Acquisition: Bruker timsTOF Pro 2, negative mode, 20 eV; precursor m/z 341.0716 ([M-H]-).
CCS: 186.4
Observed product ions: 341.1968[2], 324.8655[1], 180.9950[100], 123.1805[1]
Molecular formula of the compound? C16H14N4O3S
Structure, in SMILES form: CS(=O)(=O)c1ccccc1C(=O)Nc1cccc(-c2nnc[nH]2)c1
